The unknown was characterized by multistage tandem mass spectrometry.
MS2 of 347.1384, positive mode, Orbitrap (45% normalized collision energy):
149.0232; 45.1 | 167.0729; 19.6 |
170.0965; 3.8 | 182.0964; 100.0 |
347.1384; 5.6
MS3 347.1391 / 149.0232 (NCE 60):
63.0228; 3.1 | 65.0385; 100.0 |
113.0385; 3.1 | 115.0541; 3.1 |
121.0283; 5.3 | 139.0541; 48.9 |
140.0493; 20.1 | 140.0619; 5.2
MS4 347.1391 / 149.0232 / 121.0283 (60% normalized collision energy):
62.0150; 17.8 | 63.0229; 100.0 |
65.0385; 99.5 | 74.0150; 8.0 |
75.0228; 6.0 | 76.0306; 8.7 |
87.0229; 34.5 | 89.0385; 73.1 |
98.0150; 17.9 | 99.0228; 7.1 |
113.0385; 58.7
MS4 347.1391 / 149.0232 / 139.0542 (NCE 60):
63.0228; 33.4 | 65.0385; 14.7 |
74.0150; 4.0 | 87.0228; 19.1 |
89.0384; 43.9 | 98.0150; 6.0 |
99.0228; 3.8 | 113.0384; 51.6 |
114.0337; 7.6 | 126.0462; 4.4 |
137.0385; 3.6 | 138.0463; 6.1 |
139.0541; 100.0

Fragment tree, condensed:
C21H19N2O3+, minus C13H14N2 gives C8H5O3+, minus CO gives C7H5O2+
Adduct	[M+H]+
Formula	C21H18N2O3
Smiles	Cc1cccc(-c2ncccc2CNC(=O)c2ccc3c(c2)OCO3)c1
Name	N-{[2-(3-METHYLPHENYL)PYRIDIN-3-YL]METHYL}-2H-1,3-BENZODIOXOLE-5-CARBOXAMIDE
